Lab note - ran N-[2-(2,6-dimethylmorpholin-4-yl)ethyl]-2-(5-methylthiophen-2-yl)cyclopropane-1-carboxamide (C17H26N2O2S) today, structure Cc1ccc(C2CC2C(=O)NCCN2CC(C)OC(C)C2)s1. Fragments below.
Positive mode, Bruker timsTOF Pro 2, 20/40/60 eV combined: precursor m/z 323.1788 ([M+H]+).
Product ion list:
97.0110:6% [C5H5S+],103.0549:7%,111.0270:3% [C6H7S+],122.0188:4% [C7H6S+],131.0497:4%,132.0574:4%,135.0270:2% [C8H7S+],137.0426:61% [C8H9S+],142.1231:4% [C8H16NO+],147.0269:4% [C9H7S+],149.0310:6% [C8H7NS+],150.0149:10% [C8H6OS+],164.0533:3% [C9H10NS+],165.0379:9% [C9H9OS+],208.0801:100% [C11H14NOS+],323.1793:77% [C17H27N2O2S+]
